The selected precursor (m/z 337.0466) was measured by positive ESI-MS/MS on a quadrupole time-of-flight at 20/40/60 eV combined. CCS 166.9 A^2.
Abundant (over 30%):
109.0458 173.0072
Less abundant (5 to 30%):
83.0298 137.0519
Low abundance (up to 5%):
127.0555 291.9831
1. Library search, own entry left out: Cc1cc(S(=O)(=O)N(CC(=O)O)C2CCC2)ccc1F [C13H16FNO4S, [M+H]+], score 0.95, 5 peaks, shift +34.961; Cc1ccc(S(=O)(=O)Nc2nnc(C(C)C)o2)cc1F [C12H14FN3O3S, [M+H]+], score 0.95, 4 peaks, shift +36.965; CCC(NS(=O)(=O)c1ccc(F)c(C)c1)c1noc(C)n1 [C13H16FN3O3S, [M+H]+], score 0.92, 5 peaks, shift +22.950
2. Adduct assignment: [M+H]+
3. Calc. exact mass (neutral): 336.0392
4. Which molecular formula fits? C12H11F3N2O4S
5. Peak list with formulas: 173.0072 C7H6FO2S+; 137.0519 C4H7F2N2O+
6. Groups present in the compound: sulfonamide, benzene ring, aryl fluoride
7. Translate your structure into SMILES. O=S(=O)(Nc1c(OC(F)F)noc1C)c1ccc(F)c(C)c1
